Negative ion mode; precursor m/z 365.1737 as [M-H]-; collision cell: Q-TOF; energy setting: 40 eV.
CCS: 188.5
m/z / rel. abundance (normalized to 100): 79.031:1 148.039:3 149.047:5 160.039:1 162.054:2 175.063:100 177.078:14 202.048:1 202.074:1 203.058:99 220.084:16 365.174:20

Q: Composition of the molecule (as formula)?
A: C19H22N6O2
Q: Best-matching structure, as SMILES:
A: c12ccccc1C(NC(=O)CCc1nc3c(cnn3C)c(=O)[nH]1)CN(C)C2
